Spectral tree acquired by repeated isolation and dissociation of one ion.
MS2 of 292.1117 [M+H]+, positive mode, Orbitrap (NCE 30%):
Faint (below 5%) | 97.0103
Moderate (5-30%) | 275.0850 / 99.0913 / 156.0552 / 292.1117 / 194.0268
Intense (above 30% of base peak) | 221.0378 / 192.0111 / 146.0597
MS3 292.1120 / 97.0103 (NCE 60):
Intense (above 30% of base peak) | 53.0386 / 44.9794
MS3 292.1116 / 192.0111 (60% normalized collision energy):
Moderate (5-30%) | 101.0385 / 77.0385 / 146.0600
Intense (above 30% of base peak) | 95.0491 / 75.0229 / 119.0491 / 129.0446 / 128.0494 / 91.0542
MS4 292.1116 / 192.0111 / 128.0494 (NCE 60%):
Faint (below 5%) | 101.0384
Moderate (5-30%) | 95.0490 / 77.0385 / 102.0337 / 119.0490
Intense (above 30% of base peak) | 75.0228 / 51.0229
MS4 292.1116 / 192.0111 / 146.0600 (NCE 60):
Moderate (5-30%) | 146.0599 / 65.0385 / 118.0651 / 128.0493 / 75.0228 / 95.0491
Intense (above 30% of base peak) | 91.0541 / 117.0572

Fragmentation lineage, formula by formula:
C14H18N3O2S+, minus C5H12N2 gives C9H6NO2S+, minus O2S gives C9H6N+
Q: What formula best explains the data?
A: C14H17N3O2S
Q: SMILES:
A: C1CC(N)CCN1S(=O)(=O)c1cccc2cnccc12
